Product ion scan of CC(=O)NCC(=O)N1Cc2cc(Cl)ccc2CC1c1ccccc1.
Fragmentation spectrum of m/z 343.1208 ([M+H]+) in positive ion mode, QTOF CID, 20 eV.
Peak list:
227.063 (100)[C15H12Cl+] 244.089 (85)[C15H15ClN+] 301.111 (12)[C17H18ClN2O+] 100.039 (4)[C4H6NO2+] 343.121 (3)[C19H20ClN2O2+]
192.094 (3)[C15H12+]
CCS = 178.5
